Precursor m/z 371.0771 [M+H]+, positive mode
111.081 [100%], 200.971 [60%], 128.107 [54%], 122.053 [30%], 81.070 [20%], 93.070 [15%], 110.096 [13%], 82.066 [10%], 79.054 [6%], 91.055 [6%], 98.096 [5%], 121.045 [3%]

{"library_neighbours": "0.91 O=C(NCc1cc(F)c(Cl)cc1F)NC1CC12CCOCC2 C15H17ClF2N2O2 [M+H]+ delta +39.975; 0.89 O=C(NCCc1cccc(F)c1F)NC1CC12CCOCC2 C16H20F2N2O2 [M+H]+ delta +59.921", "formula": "C16H20BrFN2O2", "fragments": "200.971 C8H7BrF+, 128.107 C7H14NO+, 122.053 C8H7F+, 111.081 C7H11O+, 110.096 C7H12N+, 93.070 C7H9+, 82.066 C5H8N+, 81.070 C6H9+", "name": "1-[(1S)-1-(4-bromo-2-fluorophenyl)ethyl]-3-{6-oxaspiro[2.5]octan-1-yl}urea", "smiles": "CC(NC(=O)NC1CC12CCOCC2)c1ccc(Br)cc1F", "instrument": "Bruker timsTOF Pro 2", "collision_energy": "40 eV", "ccs": "175.1"}
